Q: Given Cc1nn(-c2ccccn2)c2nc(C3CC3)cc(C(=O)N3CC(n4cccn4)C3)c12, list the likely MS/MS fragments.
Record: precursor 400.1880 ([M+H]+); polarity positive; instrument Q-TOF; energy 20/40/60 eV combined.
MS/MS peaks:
78.034 [3] 142.053 [4] 172.088 [3] 207.081 [3] 208.087 [6] 209.091 [3] 235.098 [6] 249.114 [30] 250.122 [46] 277.109 [8] 306.135 [29] 332.150 [5] 400.189 [100]
Collision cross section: 198.7
